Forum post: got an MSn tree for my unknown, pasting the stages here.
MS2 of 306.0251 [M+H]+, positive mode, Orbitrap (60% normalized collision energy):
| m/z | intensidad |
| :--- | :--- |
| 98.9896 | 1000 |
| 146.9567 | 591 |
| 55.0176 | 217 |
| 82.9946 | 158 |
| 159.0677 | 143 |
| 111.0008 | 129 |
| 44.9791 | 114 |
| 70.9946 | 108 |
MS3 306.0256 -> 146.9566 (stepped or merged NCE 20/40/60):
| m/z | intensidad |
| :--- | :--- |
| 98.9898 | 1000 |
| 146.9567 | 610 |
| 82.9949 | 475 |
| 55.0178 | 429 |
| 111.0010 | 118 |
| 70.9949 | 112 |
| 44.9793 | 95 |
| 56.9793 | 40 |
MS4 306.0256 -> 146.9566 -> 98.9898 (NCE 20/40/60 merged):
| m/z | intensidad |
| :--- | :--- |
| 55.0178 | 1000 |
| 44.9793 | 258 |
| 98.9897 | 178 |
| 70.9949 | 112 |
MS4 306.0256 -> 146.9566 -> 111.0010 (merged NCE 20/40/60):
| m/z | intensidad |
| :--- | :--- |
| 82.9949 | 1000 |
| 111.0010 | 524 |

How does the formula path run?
C14H12NO3S2+ -(C10H9NO)-> C4H3O2S2+ -(OS)-> C4H3OS+
What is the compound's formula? C14H11NO3S2
What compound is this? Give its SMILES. Cc1cc(=O)n(S(=O)(=O)c2cccs2)c2ccccc12
